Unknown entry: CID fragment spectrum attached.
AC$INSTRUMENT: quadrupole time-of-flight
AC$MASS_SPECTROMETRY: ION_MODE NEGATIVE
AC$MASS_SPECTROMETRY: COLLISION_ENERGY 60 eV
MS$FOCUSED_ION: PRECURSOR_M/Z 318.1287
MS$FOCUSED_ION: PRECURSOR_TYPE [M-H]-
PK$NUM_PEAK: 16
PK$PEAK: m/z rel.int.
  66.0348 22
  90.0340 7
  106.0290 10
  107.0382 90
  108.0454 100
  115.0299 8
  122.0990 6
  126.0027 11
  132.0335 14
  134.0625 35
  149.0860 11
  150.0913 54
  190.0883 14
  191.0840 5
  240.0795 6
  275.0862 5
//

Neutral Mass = 319.1354
Precursor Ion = C16H20N3O2S-
Fragments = 150.0913 C9H12NO-, 134.0625 C8H8NO-, 108.0454 C6H6NO-, 107.0382 C6H5NO-, 66.0348 C4H4N-
Formula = C16H21N3O2S
Smiles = Cc1ncc(C(C)NC(=O)c2cc(O)nc(CC(C)C)c2)s1
